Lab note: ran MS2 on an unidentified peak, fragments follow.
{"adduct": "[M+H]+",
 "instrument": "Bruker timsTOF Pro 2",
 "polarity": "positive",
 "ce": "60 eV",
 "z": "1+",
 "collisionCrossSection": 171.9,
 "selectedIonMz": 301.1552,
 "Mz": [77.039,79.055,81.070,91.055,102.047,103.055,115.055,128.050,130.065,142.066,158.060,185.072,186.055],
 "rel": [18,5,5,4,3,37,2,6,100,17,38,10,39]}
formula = C17H20N2O3
groups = amide, phenol, benzene ring, pyridine
smiles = Cc1cccc2c(O)c(C(=O)NC3CCCOCC3)cnc12
name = 4-hydroxy-8-methyl-N-(oxepan-4-yl)quinoline-3-carboxamide
